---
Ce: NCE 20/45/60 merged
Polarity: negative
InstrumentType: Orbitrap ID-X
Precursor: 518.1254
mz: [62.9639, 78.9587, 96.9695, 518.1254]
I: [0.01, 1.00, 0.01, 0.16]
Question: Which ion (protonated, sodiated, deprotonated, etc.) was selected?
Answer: [M-H]-
Question: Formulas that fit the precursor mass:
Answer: C14H33ClF2N5O5PS2 (+1.8 ppm), C21H27F2N3O6S2 (+3.4 ppm), C23H32Cl2NO6P (-3.4 ppm); 235 CHNOPSFCl formulas within 5 ppm
Question: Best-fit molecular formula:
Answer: C23H32Cl2NO6P
Question: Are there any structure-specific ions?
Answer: 78.9587 = metaphosphate
Question: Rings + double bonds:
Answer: 8
Question: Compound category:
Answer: Estrane steroids
Question: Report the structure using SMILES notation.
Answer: CC12CCC3c4ccc(OC(=O)N(CCCl)CCCl)cc4CCC3C1CCC2OP(=O)(O)O
Question: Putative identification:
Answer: Estramustine phosphate
